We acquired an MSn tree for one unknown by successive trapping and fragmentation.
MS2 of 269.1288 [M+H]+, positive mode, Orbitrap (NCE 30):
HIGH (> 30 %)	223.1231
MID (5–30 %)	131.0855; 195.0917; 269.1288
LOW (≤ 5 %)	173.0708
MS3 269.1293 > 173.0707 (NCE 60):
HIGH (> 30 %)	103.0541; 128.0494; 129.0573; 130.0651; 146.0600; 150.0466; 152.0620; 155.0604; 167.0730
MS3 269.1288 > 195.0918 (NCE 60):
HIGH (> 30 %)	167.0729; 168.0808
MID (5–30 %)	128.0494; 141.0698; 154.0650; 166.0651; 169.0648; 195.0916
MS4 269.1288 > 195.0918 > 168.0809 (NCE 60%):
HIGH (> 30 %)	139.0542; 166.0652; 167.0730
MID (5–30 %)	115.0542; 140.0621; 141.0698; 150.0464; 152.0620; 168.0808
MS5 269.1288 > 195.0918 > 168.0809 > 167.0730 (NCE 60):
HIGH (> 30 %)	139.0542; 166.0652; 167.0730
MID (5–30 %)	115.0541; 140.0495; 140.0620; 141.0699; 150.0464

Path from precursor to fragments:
C16H17N2O2+ -(C6H8O)-> C10H9N2O+
C16H17N2O2+ -(C3H6O2)-> C13H11N2+ -(CHN)-> C12H10N+ -(H)-> C12H9N+
Neutral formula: C16H16N2O2. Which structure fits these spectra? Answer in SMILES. O=C(O)c1cccc(N2CCC(c3ccccc3)C2)n1.
